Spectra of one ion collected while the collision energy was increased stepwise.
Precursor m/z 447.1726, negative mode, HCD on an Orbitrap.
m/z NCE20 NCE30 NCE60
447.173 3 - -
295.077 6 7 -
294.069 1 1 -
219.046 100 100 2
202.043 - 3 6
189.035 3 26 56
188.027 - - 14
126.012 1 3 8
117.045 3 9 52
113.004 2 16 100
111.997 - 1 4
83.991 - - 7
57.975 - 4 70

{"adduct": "[M-H]-", "fragments": "188.027 C9H6N3S-", "formula": "C22H24N8OS", "smiles": "CN(C)c1nc(N)nc(CSc2nnc(CCc3ccccc3O)n2-c2ccccc2)n1"}
